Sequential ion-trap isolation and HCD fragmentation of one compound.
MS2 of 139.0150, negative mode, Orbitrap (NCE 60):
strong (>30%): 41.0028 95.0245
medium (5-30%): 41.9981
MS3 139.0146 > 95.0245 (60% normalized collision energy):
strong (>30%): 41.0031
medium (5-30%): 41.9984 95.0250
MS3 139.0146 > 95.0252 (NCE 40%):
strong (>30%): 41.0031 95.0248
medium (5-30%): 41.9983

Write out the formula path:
C5H3N2O3- -(CO2)-> C4H3N2O-
C5H3N2O3- -(CO2)-> C4H3N2O-
{"adduct": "[M-H]-", "formula": "C5H4N2O3", "smiles": "O=C(O)c1cnc[nH]c1=O"}
